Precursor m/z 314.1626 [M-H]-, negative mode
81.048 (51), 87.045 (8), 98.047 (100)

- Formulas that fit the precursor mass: C16H21N5O2 (+1.1 ppm), C16H29NOS2 (+2.6 ppm), C13H27F2NO3S (+6.0 ppm), C10H23F2N5O4 (-6.1 ppm); 24 CHNOPSFCl formulas within 10 ppm
- Predicted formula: C16H21N5O2
- Assign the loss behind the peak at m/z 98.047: C14H16O2
- Which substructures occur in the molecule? carboxylic acid, secondary amine, benzene ring
- Putative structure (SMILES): CC(C)(C(=O)O)C(NCc1nnnn1C1CC1)c1ccccc1
- Instrument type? Bruker timsTOF Pro 2
- Collision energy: 60 eV
- Collision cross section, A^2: 175.3
